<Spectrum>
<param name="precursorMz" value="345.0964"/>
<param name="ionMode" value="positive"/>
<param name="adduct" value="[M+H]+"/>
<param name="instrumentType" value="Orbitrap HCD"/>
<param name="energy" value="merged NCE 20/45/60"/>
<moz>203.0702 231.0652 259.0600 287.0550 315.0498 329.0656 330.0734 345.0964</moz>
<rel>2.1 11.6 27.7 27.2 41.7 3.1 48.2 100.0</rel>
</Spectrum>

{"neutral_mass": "344.0896", "fragments": "330.0734 C17H14O7+; 315.0498 C16H11O7+; 287.0550 C15H11O6+", "neutral_losses": "CH3 (a methyl radical) to 330.0734", "formula": "C18H16O7", "class": "Flavonoids", "np_class": "Shikimates and Phenylpropanoids > Flavonoids", "smiles": "COc1cc(O)c2c(=O)c(OC)c(-c3ccc(OC)c(O)c3)oc2c1", "name": "Ayanin"}
